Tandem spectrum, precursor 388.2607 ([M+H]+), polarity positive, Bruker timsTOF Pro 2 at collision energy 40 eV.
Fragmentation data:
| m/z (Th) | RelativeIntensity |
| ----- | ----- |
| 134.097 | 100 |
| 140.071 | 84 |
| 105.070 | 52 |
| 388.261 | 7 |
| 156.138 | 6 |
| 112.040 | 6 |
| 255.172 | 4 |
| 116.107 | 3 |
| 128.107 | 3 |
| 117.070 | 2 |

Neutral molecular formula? C22H33N3O3
Assigned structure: C(=O)(NCCCN1CC(C)OC(C)C1)C1CC(=O)N(CCc2ccccc2)C1
Which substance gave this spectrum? N-[3-(2,6-dimethylmorpholin-4-yl)propyl]-5-oxo-1-(2-phenylethyl)pyrrolidine-3-carboxamide
